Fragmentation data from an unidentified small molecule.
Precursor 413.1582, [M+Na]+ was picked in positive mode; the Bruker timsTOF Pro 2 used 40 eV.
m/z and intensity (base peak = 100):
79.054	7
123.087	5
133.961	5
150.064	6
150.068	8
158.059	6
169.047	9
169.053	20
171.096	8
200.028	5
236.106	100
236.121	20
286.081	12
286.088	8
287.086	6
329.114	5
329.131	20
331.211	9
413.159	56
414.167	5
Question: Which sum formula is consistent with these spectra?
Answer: C22H22N4O3
Question: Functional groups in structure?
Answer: amide; lactam; benzene ring
Question: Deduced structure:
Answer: Cc1noc(C(C)NC(=O)C(Cc2ccccc2)N2Cc3ccccc3C2=O)n1
